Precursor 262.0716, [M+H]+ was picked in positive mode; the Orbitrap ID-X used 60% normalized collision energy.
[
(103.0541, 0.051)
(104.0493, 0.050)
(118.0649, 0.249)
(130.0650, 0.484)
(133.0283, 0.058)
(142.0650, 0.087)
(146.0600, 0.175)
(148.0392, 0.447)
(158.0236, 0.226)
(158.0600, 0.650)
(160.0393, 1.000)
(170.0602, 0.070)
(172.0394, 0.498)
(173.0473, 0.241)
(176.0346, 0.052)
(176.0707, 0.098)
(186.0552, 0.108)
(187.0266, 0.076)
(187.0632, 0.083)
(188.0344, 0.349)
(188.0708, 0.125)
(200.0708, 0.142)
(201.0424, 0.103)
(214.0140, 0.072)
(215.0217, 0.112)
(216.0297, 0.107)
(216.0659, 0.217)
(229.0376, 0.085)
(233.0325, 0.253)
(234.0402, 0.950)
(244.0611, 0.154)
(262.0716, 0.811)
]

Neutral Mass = 261.0637
Formula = C13H11NO5
Fragments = 234.0402 C11H8NO5+, 160.0393 C9H6NO2+, 158.0600 C10H8NO+
Class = Quinoline carboxylic acids
Name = oxolinic acid
Smiles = CCn1cc(C(=O)O)c(=O)c2cc3c(cc21)OCO3
